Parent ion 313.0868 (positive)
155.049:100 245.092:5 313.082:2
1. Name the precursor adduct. [M+H]+
2. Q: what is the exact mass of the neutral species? 312.0793
3. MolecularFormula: C14H12N6OS
4. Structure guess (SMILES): Cn1nnc(NC(=S)NC(=O)c2ccc3ccccc3c2)n1
5. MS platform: Orbitrap ID-X
6. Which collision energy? NCE 15
